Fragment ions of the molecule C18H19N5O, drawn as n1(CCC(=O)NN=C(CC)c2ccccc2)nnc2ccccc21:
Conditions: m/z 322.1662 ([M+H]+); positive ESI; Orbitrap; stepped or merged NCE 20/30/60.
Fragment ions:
above 30% of base peak at m/z 203.1177.
5-30% at m/z 91.0538, 95.0487, 104.0491, 105.0695, 117.0695, 132.0805, 175.0864.
